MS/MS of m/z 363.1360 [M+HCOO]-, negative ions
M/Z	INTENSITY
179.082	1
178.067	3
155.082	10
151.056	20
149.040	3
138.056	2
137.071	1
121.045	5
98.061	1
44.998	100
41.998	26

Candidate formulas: C17H19FN2O3 (-0.5 ppm), C13H23F4O2P (+1.9 ppm), C11H20FN6O2P (+2.7 ppm), C11H25Cl2FN4O (-3.6 ppm), C12H23ClN6S (-4.9 ppm); 23 CHNOPSFCl formulas within 5 ppm. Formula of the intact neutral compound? C17H19FN2O3. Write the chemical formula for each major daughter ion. 155.082 C7H11N2O2-, 121.045 C8H6F-, 41.998 CNO-. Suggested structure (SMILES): Cc1c(CNC(=O)C2CCN(C)C(=O)C2)oc2ccc(F)cc12. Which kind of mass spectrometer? Orbitrap ID-X. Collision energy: NCE 60.
